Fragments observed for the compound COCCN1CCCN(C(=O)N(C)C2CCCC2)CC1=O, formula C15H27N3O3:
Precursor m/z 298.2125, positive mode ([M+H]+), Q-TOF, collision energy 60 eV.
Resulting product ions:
strong (>30%): 69.070 [C5H9+] 70.065 [C4H8N+] 88.076 [C4H10NO+] 102.091 [C5H12NO+] 127.051 [C5H7N2O2+]
medium (5-30%): 86.060 [C4H8NO+] 139.086 [C7H11N2O+] 142.086 [C7H12NO2+]
CCS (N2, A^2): 167.2
